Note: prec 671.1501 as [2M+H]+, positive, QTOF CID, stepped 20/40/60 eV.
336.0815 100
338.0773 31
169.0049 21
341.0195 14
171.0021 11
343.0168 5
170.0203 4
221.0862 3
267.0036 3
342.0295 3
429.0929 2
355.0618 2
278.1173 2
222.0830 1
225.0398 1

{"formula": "C17H15ClFNO3", "precursor_ion": "C34H31Cl2F2N2O6+", "fragments": "169.0049 C8H6ClO2+", "groups": "amide, methoxy, benzene ring, aryl fluoride, aryl chloride", "smiles": "c1(OC)ccc(C(=O)N2CC(C)Oc3cc(F)ccc32)cc1Cl"}
